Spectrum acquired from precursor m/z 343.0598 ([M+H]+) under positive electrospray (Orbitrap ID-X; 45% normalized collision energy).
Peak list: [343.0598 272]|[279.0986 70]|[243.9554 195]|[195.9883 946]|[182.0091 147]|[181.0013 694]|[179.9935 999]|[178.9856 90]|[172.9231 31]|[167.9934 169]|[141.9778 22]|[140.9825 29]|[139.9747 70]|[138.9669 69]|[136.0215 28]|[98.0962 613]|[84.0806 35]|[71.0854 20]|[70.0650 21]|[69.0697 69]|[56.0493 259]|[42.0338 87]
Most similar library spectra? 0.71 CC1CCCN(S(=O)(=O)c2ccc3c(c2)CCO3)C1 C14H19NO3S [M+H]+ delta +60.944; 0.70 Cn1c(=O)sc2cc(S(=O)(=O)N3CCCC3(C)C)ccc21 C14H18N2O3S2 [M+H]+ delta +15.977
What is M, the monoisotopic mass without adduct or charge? 342.0530
MolecularFormula: C14H18N2O2S3
Deduce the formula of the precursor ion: C14H19N2O2S3+
Does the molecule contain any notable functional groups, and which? sulfonamide; piperidine; thiophene; thiazole
Putative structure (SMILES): Cc1nc(-c2ccc(S(=O)(=O)N3CCC(C)CC3)s2)cs1
